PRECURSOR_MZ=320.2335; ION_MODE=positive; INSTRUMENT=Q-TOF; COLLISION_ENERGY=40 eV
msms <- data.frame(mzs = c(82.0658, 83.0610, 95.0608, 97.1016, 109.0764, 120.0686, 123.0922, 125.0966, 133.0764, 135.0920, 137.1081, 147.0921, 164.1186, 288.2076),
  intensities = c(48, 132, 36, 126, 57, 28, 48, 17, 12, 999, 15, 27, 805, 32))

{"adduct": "[M+H]+", "neutral_mass": "319.2260", "formula": "C18H29N3O2", "fragments": "164.1186 C9H14N3+; 135.0920 C8H11N2+; 123.0922 C7H11N2+; 109.0764 C6H9N2+; 97.1016 C7H13+; 95.0608 C5H7N2+; 83.0610 C4H7N2+; 82.0658 C5H8N+", "smiles": "COC1(c2nccn2C)CCN(C(=O)CC2CCCCC2)CC1"}
